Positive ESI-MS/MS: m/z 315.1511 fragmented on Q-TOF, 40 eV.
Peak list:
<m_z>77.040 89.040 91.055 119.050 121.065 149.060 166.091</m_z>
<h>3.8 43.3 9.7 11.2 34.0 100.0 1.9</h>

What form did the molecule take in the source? [M+H]+. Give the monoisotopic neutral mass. 314.1431. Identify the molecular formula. C18H19FN2O2. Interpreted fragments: 149.060 C9H9O2+. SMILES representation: c1ccc(COC)cc1C(=O)N1CCN(C)c2cc(F)ccc21.
